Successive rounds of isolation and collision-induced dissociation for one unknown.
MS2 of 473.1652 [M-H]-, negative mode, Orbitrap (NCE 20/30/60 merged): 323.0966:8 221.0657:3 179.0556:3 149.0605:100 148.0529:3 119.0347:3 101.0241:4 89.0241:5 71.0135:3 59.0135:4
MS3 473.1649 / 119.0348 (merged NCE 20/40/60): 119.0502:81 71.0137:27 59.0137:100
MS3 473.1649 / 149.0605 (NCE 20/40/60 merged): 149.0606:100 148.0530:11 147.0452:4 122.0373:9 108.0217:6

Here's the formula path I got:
C21H29O12-, minus C17H22O8 gives C4H7O4-
C21H29O12-, minus C12H20O10 gives C9H9O2-
FORMULA	C21H30O12
CLASS	Organic oxygen compounds > Organooxygen compounds > Carbohydrates and carbohydrate conjugates
SMILES	C=CCc1ccc(OC2OC(COC3OC(CO)C(O)C(O)C3O)C(O)C(O)C2O)c(O)c1
